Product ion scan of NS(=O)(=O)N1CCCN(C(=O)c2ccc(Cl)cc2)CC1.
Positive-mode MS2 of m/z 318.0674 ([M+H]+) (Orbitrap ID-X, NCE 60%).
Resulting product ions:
| m/z | rel. int. |
|---|---|
| 138.9952 | 100 |
| 139.0059 | 23 |
| 129.0107 | 19 |
| 111.0002 | 3 |
| 111.0445 | 2 |
